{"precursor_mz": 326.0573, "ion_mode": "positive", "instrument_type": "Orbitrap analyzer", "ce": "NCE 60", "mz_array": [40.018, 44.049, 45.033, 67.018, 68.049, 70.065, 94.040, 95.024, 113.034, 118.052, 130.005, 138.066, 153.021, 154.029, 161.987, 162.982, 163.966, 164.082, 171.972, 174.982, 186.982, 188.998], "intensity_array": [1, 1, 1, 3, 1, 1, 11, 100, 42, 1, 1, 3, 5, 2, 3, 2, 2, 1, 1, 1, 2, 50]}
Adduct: [M+H]+
Neutral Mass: 325.0497
Fragments: 188.998 C7H7Cl2N2+, 95.024 C4H3N2O+, 94.040 C4H4N3+
Formula: C13H13Cl2N5O
Rdbe: 9
Smiles: O=C(c1ccn[nH]1)N1CCN(c2ncc(Cl)cc2Cl)CC1
